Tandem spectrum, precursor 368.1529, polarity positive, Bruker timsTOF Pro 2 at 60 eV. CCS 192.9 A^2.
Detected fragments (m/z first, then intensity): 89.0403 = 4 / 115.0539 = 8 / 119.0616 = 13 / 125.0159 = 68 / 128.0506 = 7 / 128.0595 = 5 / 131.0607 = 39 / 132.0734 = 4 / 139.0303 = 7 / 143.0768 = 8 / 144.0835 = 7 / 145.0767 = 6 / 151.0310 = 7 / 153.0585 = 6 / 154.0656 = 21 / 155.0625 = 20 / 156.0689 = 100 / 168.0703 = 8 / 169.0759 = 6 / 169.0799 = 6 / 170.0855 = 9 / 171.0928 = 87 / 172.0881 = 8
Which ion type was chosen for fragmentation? [M+H]+. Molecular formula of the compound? C21H22ClN3O. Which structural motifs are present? alcohol; tertiary amine; benzene ring; pyridine; aryl chloride. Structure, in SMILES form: OC(Cc1cccc(Cl)c1)CN1CC=C(c2c[nH]c3ncccc23)CC1. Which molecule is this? 1-(3-chlorophenyl)-3-(4-{1H-pyrrolo[2,3-b]pyridin-3-yl}-1,2,3,6-tetrahydropyridin-1-yl)propan-2-ol.
